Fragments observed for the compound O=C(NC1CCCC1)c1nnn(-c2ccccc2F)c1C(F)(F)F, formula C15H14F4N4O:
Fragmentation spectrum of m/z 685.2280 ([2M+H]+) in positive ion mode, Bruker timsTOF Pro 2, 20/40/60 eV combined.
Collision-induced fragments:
strong (>30%): 343.1171
medium (5-30%): 207.0367
weak (<5%): 184.0382 219.0555
CCS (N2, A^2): 251.0
